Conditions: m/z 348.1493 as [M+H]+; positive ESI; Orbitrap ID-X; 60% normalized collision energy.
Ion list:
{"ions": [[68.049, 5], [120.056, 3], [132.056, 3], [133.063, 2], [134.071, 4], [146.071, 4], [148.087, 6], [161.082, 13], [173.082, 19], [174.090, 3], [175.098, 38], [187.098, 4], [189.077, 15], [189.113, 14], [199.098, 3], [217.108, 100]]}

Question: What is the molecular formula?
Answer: C16H21N5O2S
Question: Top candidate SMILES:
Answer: Cc1cc2c(N3CCOC(C(=O)N4CCSCC4)C3)nccn2n1
